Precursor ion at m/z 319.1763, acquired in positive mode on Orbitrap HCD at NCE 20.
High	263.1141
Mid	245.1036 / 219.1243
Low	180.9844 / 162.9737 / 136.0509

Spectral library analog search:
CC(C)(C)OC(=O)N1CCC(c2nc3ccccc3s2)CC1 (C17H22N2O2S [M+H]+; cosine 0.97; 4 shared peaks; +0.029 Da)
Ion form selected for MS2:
[M+H]+
Formula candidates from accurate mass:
C16H22N4O3 (-0.5 ppm), C9H22N10OS (-2.7 ppm), C15H26O7 (+3.7 ppm); 15 CHNOPSFCl formulas within 5 ppm
Give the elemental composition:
C16H22N4O3
SMILES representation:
CC(C)(C)OC(=O)N1CCC(n2c(=O)[nH]c3ncccc32)CC1
